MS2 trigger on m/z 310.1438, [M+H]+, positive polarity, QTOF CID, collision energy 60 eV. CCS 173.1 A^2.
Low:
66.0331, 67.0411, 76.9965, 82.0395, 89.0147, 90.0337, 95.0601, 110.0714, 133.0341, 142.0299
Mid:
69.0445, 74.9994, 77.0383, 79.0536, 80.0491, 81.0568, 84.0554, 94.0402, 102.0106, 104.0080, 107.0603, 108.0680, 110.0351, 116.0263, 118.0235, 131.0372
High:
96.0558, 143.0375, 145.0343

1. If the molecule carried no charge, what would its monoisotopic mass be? 309.1356
2. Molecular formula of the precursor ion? C14H21ClN5O+
3. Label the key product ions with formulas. 143.0375 C6H8ClN2+; 96.0558 C4H6N3+; 80.0491 C5H6N+
4. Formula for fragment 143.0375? C6H8ClN2+
5. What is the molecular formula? C14H20ClN5O
6. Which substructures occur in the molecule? amide; pyrazole; aryl chloride
7. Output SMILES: CCCCn1nccc1NC(=O)Cn1nc(C)c(Cl)c1C
